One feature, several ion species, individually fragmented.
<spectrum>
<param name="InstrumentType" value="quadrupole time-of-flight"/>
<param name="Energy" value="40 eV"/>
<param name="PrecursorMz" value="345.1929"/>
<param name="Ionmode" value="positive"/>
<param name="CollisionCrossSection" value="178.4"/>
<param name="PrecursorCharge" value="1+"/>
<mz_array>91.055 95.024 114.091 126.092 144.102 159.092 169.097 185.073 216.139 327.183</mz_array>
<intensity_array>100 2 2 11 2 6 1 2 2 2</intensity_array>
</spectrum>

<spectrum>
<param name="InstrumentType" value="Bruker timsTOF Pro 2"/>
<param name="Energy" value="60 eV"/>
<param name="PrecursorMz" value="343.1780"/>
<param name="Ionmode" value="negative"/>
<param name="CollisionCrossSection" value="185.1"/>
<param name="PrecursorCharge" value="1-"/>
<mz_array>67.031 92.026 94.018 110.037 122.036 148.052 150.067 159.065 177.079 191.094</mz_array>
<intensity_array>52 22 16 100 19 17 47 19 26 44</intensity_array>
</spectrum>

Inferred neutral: 344.1856 from 345.1929 as [M+H]+, 344.1853 from 343.1780 as [M-H]-
Empirical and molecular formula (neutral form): C18H24N4O3. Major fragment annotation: from the [M+H]+ precursor, 159.092 C10H11N2+, 126.092 C7H12NO+, 91.055 C7H7+. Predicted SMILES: CC1COCC(CO)(CNC(=O)c2ncc[nH]2)N1Cc1ccccc1.
